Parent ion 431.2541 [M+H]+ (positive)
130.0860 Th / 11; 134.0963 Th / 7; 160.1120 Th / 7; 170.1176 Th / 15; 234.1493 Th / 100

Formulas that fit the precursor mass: C24H34N2O5 (+0.1 ppm), C19H37F3N2O3S (-2.0 ppm), C17H31FN8O4 (+3.7 ppm), C13H36ClN10O2P (+4.5 ppm); 43 CHNOPSFCl formulas within 5 ppm
Chemical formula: C24H34N2O5
Functional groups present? carboxylic acid; ester; amide; secondary amine; benzene ring; pyrrolidine
Molecular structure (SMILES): CCOC(=O)C(CCc1ccccc1)NC(C)C(=O)N1C(C(=O)O)CC2CCCCC21
Record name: trandolapril
Instrument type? Orbitrap ID-X
Which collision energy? NCE 30
